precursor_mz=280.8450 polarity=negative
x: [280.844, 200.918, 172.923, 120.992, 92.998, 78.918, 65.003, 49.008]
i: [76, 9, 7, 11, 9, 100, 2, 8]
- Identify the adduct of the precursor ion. [M-H]-
- Formula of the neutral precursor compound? C6H4Br2O3
- What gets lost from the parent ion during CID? BrH (hydrogen bromide) to 200.918
- Indicative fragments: 78.918 = bromide
- Chemotaxonomic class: Phenols
- Canonical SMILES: Oc1cc(O)c(Br)c(O)c1Br
- Compound: 2,4-dibromobenzene-1,3,5-triol
- Instrument: Orbitrap ID-X
- Which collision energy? NCE 20/45/60 merged
